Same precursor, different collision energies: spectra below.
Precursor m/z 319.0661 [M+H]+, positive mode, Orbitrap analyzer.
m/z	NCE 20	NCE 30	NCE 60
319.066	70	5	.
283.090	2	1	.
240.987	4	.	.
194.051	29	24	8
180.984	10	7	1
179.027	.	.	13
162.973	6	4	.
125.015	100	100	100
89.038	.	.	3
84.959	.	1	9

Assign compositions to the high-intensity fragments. 194.051 C9H10N2OS+, 179.027 C8H7N2OS+, 125.015 C7H6Cl+
Molecular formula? C16H15ClN2OS
Compound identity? 2-[(4-chlorophenyl)methylthio]-5-methoxy-1-methylbenzimidazole
Report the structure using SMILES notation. COc1ccc2c(c1)nc(SCc1ccc(Cl)cc1)n2C
